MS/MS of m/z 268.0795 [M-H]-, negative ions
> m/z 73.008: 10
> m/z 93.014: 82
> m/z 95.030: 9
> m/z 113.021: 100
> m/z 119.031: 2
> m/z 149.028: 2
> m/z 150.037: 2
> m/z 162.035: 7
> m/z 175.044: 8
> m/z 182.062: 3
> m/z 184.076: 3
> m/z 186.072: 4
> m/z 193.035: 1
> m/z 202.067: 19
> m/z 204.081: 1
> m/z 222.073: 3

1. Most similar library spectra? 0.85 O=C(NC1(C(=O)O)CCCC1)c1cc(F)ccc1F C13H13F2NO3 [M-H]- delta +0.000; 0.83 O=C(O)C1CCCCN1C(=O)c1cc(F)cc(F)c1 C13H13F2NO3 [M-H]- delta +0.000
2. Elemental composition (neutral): C13H13F2NO3
3. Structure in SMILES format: O=C(O)C1CCCCN1C(=O)c1cc(F)ccc1F
4. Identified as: (2R)-1-(2,5-difluorobenzoyl)piperidine-2-carboxylic acid
5. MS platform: Bruker timsTOF Pro 2
6. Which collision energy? 40 eV
7. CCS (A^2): 158.1
